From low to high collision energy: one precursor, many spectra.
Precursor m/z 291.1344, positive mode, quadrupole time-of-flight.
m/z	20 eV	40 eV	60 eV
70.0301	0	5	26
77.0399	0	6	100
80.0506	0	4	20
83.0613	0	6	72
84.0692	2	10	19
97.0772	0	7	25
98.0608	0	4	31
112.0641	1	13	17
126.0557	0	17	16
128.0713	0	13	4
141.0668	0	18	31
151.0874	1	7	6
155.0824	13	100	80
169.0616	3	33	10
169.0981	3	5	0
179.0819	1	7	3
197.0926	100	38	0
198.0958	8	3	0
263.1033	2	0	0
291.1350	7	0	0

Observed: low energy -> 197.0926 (C9H13N2O3+) base peak; high energy -> 77.0399 (C6H5+) base peak.
ADDUCT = [M+H]+
FRAGMENTS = 197.0926 C9H13N2O3+, 169.0616 C7H9N2O3+, 155.0824 C7H11N2O2+, 141.0668 C6H9N2O2+, 128.0713 C6H10NO2+, 126.0557 C6H8NO2+, 112.0641 C5H8N2O+, 98.0608 C5H8NO+
FORMULA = C15H18N2O4
SMILES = O=C1OCCC1N1CCN(C(=O)Oc2ccccc2)CC1
